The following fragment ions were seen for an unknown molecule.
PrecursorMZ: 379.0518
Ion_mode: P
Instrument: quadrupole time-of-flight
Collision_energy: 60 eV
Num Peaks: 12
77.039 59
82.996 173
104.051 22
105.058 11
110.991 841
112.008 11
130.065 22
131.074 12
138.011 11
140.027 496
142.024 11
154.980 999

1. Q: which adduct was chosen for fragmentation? [M+H]+
2. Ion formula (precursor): C17H16ClN2O4S+
3. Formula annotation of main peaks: 154.980 C6H3O3S+; 140.027 C7H7ClN+; 110.991 C5H3OS+
4. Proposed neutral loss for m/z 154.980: C11H13ClN2O
5. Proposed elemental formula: C17H15ClN2O4S
6. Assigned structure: c1cccc(Cl)c1N1CCC(N(C)C(=O)c2ccc(C(=O)O)s2)C1=O
